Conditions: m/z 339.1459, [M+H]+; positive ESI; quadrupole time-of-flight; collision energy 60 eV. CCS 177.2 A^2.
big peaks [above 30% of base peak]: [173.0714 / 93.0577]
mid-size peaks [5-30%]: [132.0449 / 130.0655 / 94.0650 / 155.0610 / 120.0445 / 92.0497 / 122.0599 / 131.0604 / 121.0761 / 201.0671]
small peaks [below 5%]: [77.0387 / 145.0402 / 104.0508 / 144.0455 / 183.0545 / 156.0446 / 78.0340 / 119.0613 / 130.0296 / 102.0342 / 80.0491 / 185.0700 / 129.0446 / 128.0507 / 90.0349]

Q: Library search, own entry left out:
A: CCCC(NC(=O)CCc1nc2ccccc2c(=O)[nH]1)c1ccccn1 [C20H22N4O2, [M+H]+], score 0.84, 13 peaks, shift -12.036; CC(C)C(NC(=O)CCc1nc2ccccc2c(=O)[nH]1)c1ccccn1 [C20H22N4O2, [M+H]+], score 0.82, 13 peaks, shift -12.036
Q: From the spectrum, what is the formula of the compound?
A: C18H18N4O3
Q: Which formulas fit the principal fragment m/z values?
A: 173.0714 C10H9N2O+, 155.0610 C10H7N2+, 132.0449 C8H6NO+, 94.0650 C6H8N+, 93.0577 C6H7N+
Q: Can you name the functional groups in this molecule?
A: amide, alcohol, benzene ring, pyridine, pyrimidine
Q: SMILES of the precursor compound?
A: O=C(CCc1nc2ccccc2c(=O)[nH]1)NC(CO)c1ccccn1
